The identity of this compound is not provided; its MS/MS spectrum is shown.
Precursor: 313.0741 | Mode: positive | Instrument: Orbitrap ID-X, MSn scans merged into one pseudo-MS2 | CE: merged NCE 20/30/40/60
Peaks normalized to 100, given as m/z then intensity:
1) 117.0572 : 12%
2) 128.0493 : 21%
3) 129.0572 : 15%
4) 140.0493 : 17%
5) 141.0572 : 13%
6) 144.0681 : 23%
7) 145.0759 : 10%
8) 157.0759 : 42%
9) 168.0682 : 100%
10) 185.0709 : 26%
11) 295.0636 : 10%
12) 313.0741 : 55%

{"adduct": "[M+H]+", "neutral_mass": "312.0666", "precursor_ion": "C17H14ClN2O2+", "fragments": "185.0709 C11H9N2O+, 168.0682 C11H8N2+, 157.0759 C10H9N2+, 144.0681 C9H8N2+, 128.0493 C9H6N+", "formula": "C17H13ClN2O2", "rdbe": "12", "groups": "amide; benzene ring; pyridine; aryl chloride", "smiles": "n1cccc2cccc(NC(=O)COc3ccc(Cl)cc3)c12"}
